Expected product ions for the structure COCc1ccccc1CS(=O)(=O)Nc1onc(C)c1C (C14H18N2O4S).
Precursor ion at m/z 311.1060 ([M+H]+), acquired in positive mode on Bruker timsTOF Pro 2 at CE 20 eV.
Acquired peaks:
(105.0707 0.08), (105.0739 0.04), (105.0787 0.04), (106.0718 0.04), (106.0782 0.03)
(118.0670 0.06), (131.0867 1.00), (146.0979 0.11), (158.0977 0.04), (160.1126 0.04)
(162.0906 0.04), (168.0853 0.04), (174.0941 0.09), (187.1238 0.03), (215.1182 0.24)
(215.1341 0.06)
